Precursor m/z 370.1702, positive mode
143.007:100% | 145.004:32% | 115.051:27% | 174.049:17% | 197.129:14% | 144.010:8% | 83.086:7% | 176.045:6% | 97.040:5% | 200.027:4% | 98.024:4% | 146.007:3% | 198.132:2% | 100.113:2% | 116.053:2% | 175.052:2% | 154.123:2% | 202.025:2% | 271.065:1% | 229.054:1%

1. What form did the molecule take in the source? [M+H]+
2. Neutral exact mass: 369.1619
3. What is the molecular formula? C18H25ClFN3O2
4. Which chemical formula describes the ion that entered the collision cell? C18H26ClFN3O2+
5. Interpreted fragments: 200.027 C9H8ClFNO+, 197.129 C10H17N2O2+, 174.049 C8H10ClFN+, 143.007 C7H5ClF+, 115.051 C4H7N2O2+, 98.024 C4H4NO2+, 83.086 C6H11+
6. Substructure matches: amide, urea, benzene ring, aryl fluoride, aryl chloride
7. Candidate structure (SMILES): O=C(CCNC(=O)N(C)Cc1c(F)cccc1Cl)NC1CCCCC1
8. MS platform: Bruker timsTOF Pro 2
9. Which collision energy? 40 eV
10. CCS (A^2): 191.4
